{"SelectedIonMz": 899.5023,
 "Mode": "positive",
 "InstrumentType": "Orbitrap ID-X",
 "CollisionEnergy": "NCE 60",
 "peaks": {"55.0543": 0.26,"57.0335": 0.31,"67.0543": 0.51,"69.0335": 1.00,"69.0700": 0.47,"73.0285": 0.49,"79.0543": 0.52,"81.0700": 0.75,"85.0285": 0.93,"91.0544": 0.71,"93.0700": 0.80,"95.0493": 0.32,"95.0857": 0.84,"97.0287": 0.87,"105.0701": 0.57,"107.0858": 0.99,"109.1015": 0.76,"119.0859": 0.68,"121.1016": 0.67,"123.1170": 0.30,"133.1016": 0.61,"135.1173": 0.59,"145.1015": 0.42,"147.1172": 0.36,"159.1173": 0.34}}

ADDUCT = [M+H]+
FORMULA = C46H74O17
NAME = Bacopasaponin C
SMILES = CC(C)=CC1COC23CC4(CO2)C(CCC2C5(C)CCC(OC6OCC(O)C(OC7OC(CO)C(O)C(O)C7O)C6OC6OC(CO)C(O)C6O)C(C)(C)C5CCC24C)C3C1(C)O
MAIN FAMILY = Plantaginaceae
